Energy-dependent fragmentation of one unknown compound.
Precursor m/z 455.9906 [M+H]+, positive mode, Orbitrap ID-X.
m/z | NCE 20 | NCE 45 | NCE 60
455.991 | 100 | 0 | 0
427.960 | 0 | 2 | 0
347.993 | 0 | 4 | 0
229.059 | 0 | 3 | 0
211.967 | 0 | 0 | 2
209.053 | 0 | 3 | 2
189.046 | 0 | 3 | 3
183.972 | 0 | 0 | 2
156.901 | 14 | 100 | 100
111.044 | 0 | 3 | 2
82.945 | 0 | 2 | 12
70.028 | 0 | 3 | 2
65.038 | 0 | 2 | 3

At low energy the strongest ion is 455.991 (C16H12Cl3F3N3O3+), but at high energy 156.901 (C3Cl3O+) outgrows it.
Peak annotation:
156.901 C3Cl3O+
Suggest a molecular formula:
C16H11Cl3F3N3O3
Which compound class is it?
Organoheterocyclic compounds > Azoles > Pyrazoles
Name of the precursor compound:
Pyr3
Assigned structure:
CCOC(=O)c1cnn(-c2ccc(NC(=O)C(Cl)=C(Cl)Cl)cc2)c1C(F)(F)F
